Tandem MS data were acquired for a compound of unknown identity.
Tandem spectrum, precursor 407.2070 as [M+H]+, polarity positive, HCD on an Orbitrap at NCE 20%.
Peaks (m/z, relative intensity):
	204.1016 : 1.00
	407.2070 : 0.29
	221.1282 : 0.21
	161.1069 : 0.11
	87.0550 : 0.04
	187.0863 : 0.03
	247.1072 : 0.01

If [M+H]+ is correct, the neutral compound is 407.2070 - 1.0073 = 406.1997 Da.
Candidates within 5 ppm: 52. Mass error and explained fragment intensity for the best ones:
C18H27ClN8O +0.2 ppm, 99%
C17H27N8O2P +0.7 ppm, 99%
C23H26N4O3 -1.9 ppm, 100%
Formula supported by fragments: C23H26N4O3, -1.9 ppm, RDBE 13.
Fragment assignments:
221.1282 C12H17N2O2+, loss of C11H10N2O
204.1016 C12H14NO2+, loss of C11H13N3O
187.0863 C11H11N2O+, loss of C12H16N2O2
161.1069 C10H13N2+, loss of C13H14N2O3
87.0550 C3H7N2O+, loss of C20H20N2O2
Product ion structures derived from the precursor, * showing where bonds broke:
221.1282 *NC1CC(=O)N(c2ccc(OCC)cc2)C1
204.1016 *C1CC(=O)N(c2ccc(OCC)cc2)C1
187.0863 *C(=O)NCCn1ccc2ccccc21
161.1069 *NCCn1ccc2ccccc21
Formula C23H26N4O3 - structure CCOc1ccc(N2CC(NC(=O)NCCn3ccc4ccccc43)CC2=O)cc1.
Stereochemistry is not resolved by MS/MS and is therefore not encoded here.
